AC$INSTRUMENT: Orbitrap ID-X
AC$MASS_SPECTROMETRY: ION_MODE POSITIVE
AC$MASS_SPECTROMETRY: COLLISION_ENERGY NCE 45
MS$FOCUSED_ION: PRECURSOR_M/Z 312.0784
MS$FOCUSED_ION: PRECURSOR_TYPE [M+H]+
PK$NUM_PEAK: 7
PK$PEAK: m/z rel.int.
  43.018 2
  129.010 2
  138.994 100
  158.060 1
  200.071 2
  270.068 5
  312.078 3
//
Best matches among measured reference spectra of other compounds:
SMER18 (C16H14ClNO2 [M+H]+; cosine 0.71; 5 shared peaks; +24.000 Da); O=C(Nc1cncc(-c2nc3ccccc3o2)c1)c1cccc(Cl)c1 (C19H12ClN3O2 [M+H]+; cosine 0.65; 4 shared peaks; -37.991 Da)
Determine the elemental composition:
C18H14ClNO2
Annotation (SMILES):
CC(=O)c1c(C)c(C(=O)c2ccc(Cl)cc2)n2ccccc12
